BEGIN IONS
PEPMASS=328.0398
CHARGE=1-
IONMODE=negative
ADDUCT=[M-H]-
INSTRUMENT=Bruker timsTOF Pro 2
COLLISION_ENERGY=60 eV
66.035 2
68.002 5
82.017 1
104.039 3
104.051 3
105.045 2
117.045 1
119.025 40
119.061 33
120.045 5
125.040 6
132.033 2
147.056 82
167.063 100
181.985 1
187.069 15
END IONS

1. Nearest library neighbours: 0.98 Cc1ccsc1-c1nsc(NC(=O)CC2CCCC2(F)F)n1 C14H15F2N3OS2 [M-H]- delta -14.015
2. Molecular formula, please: C13H13F2N3OS2
3. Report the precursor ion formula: C13H12F2N3OS2-
4. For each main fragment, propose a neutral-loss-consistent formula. 120.045 C7H6NO-
5. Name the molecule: 2-(2,2-difluorocyclopentyl)-N-[3-(thiophen-3-yl)-1,2,4-thiadiazol-5-yl]acetamide
6. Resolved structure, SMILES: c1cc(-c2nsc(NC(=O)CC3CCCC3(F)F)n2)cs1
